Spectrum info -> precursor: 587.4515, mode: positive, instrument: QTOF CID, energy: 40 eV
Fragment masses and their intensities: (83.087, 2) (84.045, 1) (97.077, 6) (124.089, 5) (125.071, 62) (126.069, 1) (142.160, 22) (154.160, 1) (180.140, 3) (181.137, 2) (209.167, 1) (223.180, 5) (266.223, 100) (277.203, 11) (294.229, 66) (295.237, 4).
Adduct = [2M+H]+
Neutral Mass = 293.2216
Precursor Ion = C30H55N10O2+
Fragments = 294.229 C15H28N5O+, 277.203 C15H25N4O+, 142.160 C9H20N+
Formula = C15H27N5O
Rdbe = 5
Groups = amide; primary amine
Smiles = NCCCn1cc(C(=O)NCCCC2CCCCC2)nn1
